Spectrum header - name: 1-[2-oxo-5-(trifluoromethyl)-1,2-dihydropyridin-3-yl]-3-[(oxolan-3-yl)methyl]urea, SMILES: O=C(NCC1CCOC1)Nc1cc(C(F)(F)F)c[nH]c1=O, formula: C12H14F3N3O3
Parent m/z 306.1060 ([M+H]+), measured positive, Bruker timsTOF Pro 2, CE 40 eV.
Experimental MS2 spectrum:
{"mass": [205.0225, 179.0433, 161.0328, 149.0325, 141.0266],
 "i": [149, 1000, 133, 25, 192],
 "ion": ["C7H4F3N2O2+", "C6H6F3N2O+", "C6H4F3N2+", "C5H4F3N2+", ""]}
CCS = 162.1
